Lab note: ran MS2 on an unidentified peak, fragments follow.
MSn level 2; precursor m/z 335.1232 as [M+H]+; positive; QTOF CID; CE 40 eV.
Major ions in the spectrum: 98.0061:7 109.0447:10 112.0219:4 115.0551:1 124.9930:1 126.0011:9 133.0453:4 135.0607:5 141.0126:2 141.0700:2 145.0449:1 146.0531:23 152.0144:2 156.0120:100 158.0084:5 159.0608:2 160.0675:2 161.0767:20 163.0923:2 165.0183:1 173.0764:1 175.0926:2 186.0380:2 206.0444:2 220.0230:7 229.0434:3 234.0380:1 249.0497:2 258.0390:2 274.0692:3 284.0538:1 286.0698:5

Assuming [M+H]+, what neutral mass results? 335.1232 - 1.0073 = 334.1159 Da.
Got 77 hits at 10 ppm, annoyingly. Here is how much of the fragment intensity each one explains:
C14H20F2N2O3S -1.0 ppm, 91%
C15H13F3N6 +1.6 ppm, 90%
C12H14F4N6O -1.8 ppm, 89%
C17H19FN2O2S +2.4 ppm, 99%
C16H21ClF2O3 +3.6 ppm, 61%
Final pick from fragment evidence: C17H19FN2O2S, at +2.4 ppm, RDBE 9.
Candidate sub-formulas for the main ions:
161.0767 C11H10F+, loss of C6H10N2O2S
156.0120 C6H6NO2S+, loss of C11H14FN
146.0531 C10H7F+, loss of C7H13N2O2S
126.0011 C5H4NOS+, loss of C12H16FNO
109.0447 C7H6F+, loss of C10H14N2O2S; fluorobenzyl
The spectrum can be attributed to 2-(4-fluorophenyl)-1-[2-(methoxymethyl)-1,3-thiazole-4-carbonyl]piperidine, C17H19FN2O2S, C1(c2ccc(F)cc2)CCCCN1C(=O)c1csc(COC)n1.
